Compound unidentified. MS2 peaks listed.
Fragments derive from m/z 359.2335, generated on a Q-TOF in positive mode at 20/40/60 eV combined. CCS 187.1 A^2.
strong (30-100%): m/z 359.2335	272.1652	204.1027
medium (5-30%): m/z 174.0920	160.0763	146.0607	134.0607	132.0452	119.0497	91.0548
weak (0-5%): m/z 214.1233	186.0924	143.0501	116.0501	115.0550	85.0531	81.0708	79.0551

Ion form [M+H]+; neutral M computed as 359.2335 - 1.0073 = 358.2262.
At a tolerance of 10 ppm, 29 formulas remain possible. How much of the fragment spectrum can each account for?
C21H30N2O3 +1.6 ppm, 98%
C11H28F2N8O3 +2.7 ppm, 55%
C16H31ClN6O +4.0 ppm, 62%
C15H31N6O2P +4.5 ppm, 41%
C17H26N8O +9.1 ppm, 58%
Most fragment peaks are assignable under C21H30N2O3, so it is kept (+1.6 ppm, RDBE 8).
Observed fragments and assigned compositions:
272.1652 C17H22NO2+, loss of morpholine (C4H9NO)
204.1027 C12H14NO2+, loss of C9H17NO
134.0607 C8H8NO+, loss of C13H23NO2
119.0497 C8H7O+, loss of C13H24N2O2
91.0548 C7H7+, loss of C14H24N2O3; benzyl/tropylium
What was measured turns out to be CC1COC2(CCCC2)CN1C(=O)c1ccccc1CN1CCOCC1, i.e. C21H30N2O3.
